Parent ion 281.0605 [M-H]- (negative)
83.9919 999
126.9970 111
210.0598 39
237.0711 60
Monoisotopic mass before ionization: 282.0674. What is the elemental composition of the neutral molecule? C12H14N2O4S. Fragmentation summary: 237.0711 C11H13N2O2S-; 126.9970 C4H3N2OS-; 83.9919 C3H2NS-. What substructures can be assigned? carboxylic acid; amide; pyrrolidine; thiazole. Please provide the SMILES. C1N(C(=O)c2cscn2)CC2COCCC12C(=O)O. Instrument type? Bruker timsTOF Pro 2. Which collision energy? 40 eV. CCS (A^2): 166.2.
